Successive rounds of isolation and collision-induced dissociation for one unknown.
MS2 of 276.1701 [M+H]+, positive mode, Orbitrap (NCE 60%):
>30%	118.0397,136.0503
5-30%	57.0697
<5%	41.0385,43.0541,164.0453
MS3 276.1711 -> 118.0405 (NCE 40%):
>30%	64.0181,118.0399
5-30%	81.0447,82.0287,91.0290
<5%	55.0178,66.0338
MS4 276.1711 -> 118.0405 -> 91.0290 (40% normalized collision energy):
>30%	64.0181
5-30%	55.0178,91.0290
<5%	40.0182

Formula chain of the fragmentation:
C15H22N3O2+ -(C9H18O2)-> C6H4N3+ -(CHN)-> C5H3N2+
{"formula": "C15H21N3O2", "smiles": "CCCCC(CC)COC(=O)c1ncnc2[nH]ccc12"}
